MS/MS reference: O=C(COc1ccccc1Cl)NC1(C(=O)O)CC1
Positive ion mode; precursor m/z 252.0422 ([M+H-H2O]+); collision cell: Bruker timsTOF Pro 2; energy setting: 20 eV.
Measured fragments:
strong (>30%): 97.0526 [C5H7NO+] 224.0481 [C11H11ClNO2+]
medium (5-30%): 96.0453 [C5H6NO+] 141.0103 [C7H6ClO+] 160.0764 [C10H10NO+] 161.0844 [C10H11NO+] 206.0377 [C11H9ClNO+]
Collision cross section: 150.9
